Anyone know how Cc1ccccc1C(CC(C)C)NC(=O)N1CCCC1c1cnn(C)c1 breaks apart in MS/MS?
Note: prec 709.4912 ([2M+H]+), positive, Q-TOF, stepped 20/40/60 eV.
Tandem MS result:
moderate (5 to 30%)	105.070 [C8H9+], 273.196 [C17H25N2O+]
intense (over 30%)	70.065 [C4H8N+], 355.249 [C21H31N4O+]
CCS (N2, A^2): 270.9
